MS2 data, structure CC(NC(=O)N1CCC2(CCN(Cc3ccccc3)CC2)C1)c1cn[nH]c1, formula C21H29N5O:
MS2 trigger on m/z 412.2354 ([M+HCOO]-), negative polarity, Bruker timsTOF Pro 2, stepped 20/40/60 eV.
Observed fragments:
MAJOR at m/z 366.230 / 93.046.
MODERATE at m/z 208.110.
MINOR at m/z 100.004 / 89.024.
